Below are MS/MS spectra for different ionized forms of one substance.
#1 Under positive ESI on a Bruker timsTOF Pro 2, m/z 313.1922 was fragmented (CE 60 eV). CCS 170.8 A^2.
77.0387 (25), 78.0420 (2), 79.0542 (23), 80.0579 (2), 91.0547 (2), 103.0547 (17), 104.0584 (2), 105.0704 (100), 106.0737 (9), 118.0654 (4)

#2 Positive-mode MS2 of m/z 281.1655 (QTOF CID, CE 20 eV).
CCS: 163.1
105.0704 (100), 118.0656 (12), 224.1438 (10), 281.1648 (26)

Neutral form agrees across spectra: 312.1849 from 313.1922 as [M+H]+, 312.1844 from 281.1655 as [M+H-CH3OH]+.
1. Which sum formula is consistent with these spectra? C19H24N2O2
2. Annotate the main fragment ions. from the [M+H]+ precursor, 118.0654 C8H8N+, 105.0704 C8H9+, 103.0547 C8H7+, 79.0542 C6H7+, 77.0387 C6H5+
3. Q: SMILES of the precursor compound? COCc1ccccc1CNC(=O)N(C)Cc1ccccc1C
